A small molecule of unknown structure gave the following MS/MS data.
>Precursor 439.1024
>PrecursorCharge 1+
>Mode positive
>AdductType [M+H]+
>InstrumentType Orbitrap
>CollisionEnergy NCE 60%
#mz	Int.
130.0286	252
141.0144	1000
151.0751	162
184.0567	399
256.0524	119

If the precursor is [M+H]+, then M = 439.1024 - 1.0073 = 438.0951 Da.
Of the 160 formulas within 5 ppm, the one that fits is C24H17ClF2N2O2 (+1.1 ppm, RDBE 16).
Assigned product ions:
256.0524 C15H11ClNO+, loss of C9H7F2NO
184.0567 C9H8F2NO+, loss of C15H10ClNO
141.0144 C7H3F2O+, loss of C17H15ClN2O
130.0286 C8H4NO+, loss of C16H14ClF2NO
This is (R)-VU 6008667 (C24H17ClF2N2O2): Cc1cc(C23c4ccccc4C(=O)N2CCN3C(=O)c2ccc(F)c(F)c2)ccc1Cl
